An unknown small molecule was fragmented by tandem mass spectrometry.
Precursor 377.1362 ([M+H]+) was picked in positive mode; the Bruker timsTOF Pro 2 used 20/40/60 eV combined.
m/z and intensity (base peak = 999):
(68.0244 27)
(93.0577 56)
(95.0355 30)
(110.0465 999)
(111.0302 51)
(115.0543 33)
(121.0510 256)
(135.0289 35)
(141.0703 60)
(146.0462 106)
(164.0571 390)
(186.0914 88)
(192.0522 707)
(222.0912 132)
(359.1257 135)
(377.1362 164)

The [M+H]+ assignment implies a neutral mass of 377.1362 - 1.0073 = 376.1289 Da.
Considering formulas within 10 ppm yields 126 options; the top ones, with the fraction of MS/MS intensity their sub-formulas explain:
C11H18ClFN10O2 +0.7 ppm, 100%
C12H22ClN8O2P -0.7 ppm, 100%
C19H16N6O3 +1.4 ppm, 100%
C16H17FN6O4 -1.6 ppm, 100%
C19H24N2O2S2 +2.7 ppm, 100%
Candidate C19H16N6O3 preferred (+1.4 ppm, RDBE 15); candidates such as C16H17FN6O4 achieve the same coverage only with more heteroatom kinds.
Annotated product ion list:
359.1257 C19H15N6O2+, loss of water (H2O)
222.0912 C15H12NO+, loss of C4H5N5O2
192.0522 C7H6N5O2+, loss of C12H11NO
186.0914 C12H12NO+, loss of C7H5N5O2
164.0571 C6H6N5O+, loss of C13H11NO2
146.0462 C6H4N5+, loss of C13H13NO3
141.0703 C11H9+, loss of C8H8N6O3
110.0465 C3H4N5+, loss of C16H13NO3
93.0577 C6H7N+, loss of C13H10N5O3
Annotated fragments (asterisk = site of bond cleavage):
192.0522 *C(=O)CCc1nc(-c2nnc[nH]2)no1
186.0914 *Nc1ccc(Oc2ccccc2)cc1
164.0571 *CCc1nc(-c2nnc[nH]2)no1
93.0577 *Nc1ccc(*)cc1
Record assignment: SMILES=[nH]1cnnc1-c1noc(CCC(=O)Nc2ccc(Oc3ccccc3)cc2)n1; formula=C19H16N6O3
Alternative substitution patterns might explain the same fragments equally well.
